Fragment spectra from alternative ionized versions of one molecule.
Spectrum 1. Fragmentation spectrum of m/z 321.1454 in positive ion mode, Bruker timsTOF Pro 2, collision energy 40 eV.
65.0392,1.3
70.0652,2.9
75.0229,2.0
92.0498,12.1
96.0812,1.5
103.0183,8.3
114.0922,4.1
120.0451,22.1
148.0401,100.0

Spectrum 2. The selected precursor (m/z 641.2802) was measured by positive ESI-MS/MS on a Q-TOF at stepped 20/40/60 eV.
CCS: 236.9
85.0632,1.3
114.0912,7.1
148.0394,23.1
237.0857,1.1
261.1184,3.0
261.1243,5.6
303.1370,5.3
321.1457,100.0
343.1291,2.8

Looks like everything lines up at 320.1381 from 321.1454 as [M+H]+, 320.1365 from 641.2802 as [2M+H]+ neutral.
- What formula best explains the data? C16H20N2O5
- Peak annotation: from the [M+H]+ precursor, 148.0401 C8H6NO2+; 120.0451 C7H6NO+; 114.0922 C6H12NO+; 103.0183 C7H3O+; 92.0498 C6H6N+
- Inferred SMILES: NC(=O)c1cccc(C(=O)N(CCC(=O)O)CC2CCCO2)c1
- Which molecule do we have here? 3-[1-(3-carbamoylphenyl)-N-[(oxolan-2-yl)methyl]formamido]propanoic acid
